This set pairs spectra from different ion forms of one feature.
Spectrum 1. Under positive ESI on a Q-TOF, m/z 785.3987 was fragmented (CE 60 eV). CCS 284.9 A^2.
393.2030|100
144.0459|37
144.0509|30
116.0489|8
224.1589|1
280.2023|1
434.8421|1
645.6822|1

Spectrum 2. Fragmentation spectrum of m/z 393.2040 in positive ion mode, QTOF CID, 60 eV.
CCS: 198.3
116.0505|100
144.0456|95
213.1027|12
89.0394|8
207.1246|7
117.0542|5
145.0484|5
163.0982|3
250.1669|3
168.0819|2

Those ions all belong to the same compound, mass 392.1957 from 785.3987 as [2M+H]+; 392.1967 from 393.2040 as [M+H]+.
Formula: C21H24N6O2
Fragments: from the [2M+H]+ precursor, 393.2030 C21H25N6O2+; 144.0459 C9H6NO+; 116.0489 C8H6N+
Smiles: O=C(c1cccc2[nH]ccc12)N1CCN(c2cc(N3CCOCC3)ncn2)CC1
Name: 4-{4-[6-(morpholin-4-yl)pyrimidin-4-yl]piperazine-1-carbonyl}-1H-indole
